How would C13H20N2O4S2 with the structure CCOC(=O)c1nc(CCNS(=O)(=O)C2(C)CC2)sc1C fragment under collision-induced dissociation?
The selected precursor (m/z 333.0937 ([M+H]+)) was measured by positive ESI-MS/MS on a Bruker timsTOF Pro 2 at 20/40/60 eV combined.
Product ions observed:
287.053 999 C11H15N2O3S2+
333.094 475 C13H21N2O4S2+
194.065 173
305.063 141 C11H17N2O4S2+
140.017 128 C6H6NOS+
152.018 101 C7H6NOS+
214.995 86 C7H7N2O2S2+
CCS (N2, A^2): 171.6
